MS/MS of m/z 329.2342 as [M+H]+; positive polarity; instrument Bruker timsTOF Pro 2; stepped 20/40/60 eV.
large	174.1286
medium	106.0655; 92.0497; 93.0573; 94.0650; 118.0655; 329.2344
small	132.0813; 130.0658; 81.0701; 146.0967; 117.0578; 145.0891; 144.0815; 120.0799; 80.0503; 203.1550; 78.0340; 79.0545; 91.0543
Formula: C19H28N4O
Smiles: CC(C)Cc1noc(CNC(c2cccnc2)C2CCCCC2)n1
